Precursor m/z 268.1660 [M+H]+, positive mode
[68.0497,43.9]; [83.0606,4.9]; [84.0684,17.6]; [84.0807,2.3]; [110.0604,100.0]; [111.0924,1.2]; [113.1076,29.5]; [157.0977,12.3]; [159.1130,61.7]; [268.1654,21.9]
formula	C13H21N3O3
rdbe	5
groups	carboxylic acid, tertiary amine, piperazine
smiles	Cc1noc(C)c1CN1CCN(C(C)C(=O)O)CC1
instrument	Bruker timsTOF Pro 2
collision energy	stepped 20/40/60 eV
ccs	163.1
